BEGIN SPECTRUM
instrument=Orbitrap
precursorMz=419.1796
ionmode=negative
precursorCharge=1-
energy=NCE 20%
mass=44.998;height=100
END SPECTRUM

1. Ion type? [M+HCOO]-
2. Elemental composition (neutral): C18H25F3N2O3
3. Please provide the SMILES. FC(F)(F)c1ccccc1C(C)(O)C(=O)N1CCN(CC(C)O)C(C)C1
